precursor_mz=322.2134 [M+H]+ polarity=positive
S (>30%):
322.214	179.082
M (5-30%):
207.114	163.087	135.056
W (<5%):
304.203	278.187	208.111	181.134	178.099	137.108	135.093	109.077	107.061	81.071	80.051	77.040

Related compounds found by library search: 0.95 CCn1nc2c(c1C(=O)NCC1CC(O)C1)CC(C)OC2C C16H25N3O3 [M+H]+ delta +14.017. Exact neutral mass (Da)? 321.2052. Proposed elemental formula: C17H27N3O3. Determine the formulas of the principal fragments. 179.082 C9H11N2O2+; 163.087 C9H11N2O+; 135.056 C7H7N2O+. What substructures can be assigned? amide, alcohol, pyrazole. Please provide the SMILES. CCn1nc2c(c1C(=O)NCCC1CC(O)C1)CC(C)OC2C. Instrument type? Bruker timsTOF Pro 2. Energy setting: 20/40/60 eV combined. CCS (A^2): 184.7.
